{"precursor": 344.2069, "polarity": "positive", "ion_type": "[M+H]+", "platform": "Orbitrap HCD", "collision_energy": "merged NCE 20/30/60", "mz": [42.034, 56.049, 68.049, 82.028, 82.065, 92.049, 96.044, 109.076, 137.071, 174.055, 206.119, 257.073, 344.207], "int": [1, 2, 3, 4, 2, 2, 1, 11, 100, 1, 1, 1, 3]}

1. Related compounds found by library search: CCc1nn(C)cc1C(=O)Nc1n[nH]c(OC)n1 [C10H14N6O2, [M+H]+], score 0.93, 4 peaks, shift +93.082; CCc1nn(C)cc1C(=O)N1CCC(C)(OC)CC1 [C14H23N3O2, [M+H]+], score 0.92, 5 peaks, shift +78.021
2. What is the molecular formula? C18H25N5O2
3. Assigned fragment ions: 137.071 C7H9N2O+; 109.076 C6H9N2+; 82.028 C4H4NO+
4. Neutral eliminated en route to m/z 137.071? C11H17N3O
5. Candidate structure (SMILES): CCc1nn(C)cc1C(=O)N1CCC2CCC21c1nnc(C(C)C)o1
